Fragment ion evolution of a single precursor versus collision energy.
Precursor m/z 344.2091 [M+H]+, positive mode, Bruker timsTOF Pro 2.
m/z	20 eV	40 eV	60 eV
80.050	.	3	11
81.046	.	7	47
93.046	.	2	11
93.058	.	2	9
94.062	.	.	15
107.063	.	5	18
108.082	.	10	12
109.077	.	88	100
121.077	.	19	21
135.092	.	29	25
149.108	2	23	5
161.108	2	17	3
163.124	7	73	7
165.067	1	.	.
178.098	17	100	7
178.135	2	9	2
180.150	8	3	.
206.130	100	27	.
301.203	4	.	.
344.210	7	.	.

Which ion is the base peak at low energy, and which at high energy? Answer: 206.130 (C11H16N3O+) and 109.077 (C6H9N2+), respectively.
1. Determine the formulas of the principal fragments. 206.130 C11H16N3O+; 178.098 C9H12N3O+; 163.124 C10H15N2+; 161.108 C10H13N2+; 149.108 C9H13N2+; 135.092 C8H11N2+; 121.077 C7H9N2+; 109.077 C6H9N2+
2. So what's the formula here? C18H25N5O2
3. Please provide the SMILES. C(C)n1cc(C2CCN(C(=O)Nc3c(C)noc3C3CC3)CC2)cn1
